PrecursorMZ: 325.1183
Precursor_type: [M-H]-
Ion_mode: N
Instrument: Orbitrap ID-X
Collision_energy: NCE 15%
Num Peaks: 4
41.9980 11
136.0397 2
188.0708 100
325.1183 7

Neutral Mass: 326.1267
Candidate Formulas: C13H18F4N2O3 (+0.7 ppm), C19H19FN2S (+0.9 ppm), C18H18N2O4 (-3.3 ppm); 28 CHNOPSFCl formulas within 5 ppm
Formula: C18H18N2O4
Fragments: 188.0708 C11H10NO2-; 41.9980 CNO-
Diagnostic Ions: 41.9980 = cyanate
Smiles: O=C(NCC1(O)CCc2ccccc21)Nc1ccc2c(c1)OCO2
